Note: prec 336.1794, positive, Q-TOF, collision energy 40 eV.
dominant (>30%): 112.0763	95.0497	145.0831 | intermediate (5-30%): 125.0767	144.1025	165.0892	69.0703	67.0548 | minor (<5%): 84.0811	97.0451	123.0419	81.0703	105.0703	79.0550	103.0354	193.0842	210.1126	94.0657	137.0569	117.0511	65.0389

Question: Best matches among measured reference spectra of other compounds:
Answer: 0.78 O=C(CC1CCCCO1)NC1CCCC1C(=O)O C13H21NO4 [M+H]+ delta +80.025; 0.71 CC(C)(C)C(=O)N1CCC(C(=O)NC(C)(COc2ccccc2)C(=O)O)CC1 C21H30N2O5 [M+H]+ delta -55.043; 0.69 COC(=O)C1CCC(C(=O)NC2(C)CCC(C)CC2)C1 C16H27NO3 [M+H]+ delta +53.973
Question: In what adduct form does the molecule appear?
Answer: [M+H]+
Question: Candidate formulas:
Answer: C9H24F3N7OS (+1.8 ppm), C16H24F3NO3 (+3.9 ppm), C14H26F5NS (+4.5 ppm), C14H21N7O3 (+4.6 ppm), C9H21F4N7O2 (+8.5 ppm); 29 CHNOPSFCl formulas within 10 ppm
Question: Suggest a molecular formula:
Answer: C16H24F3NO3
Question: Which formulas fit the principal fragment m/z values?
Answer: 165.0892 C8H12F3+, 145.0831 C8H11F2+, 144.1025 C7H14NO2+, 112.0763 C6H10NO+, 95.0497 C6H7O+, 84.0811 C5H10N+, 69.0703 C5H9+, 67.0548 C5H7+
Question: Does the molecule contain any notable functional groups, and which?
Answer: ester; amide; methoxy; trifluoromethyl
Question: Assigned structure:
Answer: COC(=O)C1CCCC1NC(=O)CC1CCC(C(F)(F)F)CC1
